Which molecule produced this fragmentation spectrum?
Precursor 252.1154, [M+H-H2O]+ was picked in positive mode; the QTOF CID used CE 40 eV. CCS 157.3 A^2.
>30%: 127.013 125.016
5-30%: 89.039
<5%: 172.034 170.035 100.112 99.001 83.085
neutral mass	269.1183
fragments	125.016 C7H6Cl+, 89.039 C7H5+, 83.085 C6H11+
formula	C14H20ClNO2
rdbe	5
name	2-(2-chlorophenyl)-N-(2-hydroxy-4-methylpentyl)acetamide
smiles	CC(C)CC(O)CNC(=O)Cc1ccccc1Cl
